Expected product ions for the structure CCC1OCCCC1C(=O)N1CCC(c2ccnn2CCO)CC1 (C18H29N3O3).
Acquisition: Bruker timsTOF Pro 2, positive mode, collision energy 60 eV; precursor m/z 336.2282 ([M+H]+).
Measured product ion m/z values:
(80.0502,38%) [C5H6N+] (81.0456,78%) [C4H5N2+] (84.0817,32%) [C5H10N+] (91.0549,28%) [C7H7+] (93.0577,21%) [C6H7N+] (94.0663,26%) [C6H8N+] (95.0611,82%) [C5H7N2+] (95.0862,60%) [C7H11+] (107.0626,89%) [C6H7N2+] (108.0822,32%) [C7H10N+] (119.0610,63%) [C7H7N2+] (121.0766,74%) [C7H9N2+] (123.0923,23%) [C7H11N2+] (133.0767,81%) [C8H9N2+] (135.0924,100%) [C8H11N2+] (139.0877,50%) [C7H11N2O+] (145.0770,23%) [C9H9N2+] (146.0838,28%) [C9H10N2+] (150.1031,22%) [C8H12N3+] (196.1451,32%) [C10H18N3O+]
Ion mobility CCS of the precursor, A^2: 184.4
